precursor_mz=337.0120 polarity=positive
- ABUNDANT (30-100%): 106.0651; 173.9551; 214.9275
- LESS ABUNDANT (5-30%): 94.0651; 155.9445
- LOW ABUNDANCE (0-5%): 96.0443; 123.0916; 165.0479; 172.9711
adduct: [M+H]+
neutral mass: 336.0044
formula: C13H13BrN4S
fragments: 214.9275 C6H4BrN2S+, 172.9711 C5H6BrN2+, 155.9445 C5H3BrN+, 106.0651 C7H8N+, 94.0651 C6H8N+
rdbe: 9
smiles: SC(=NCCc1ccccn1)Nc1ccc(Br)cn1
instrument: Orbitrap ID-X
collision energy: 60% (normalized)
